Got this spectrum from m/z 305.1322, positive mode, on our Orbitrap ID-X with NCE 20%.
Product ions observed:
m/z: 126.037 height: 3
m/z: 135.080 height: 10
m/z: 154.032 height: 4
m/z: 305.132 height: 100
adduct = [M+H]+
formula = C16H20N2O2S
smiles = COc1ccc(CCNC(=O)Cc2sc(C)nc2C)cc1
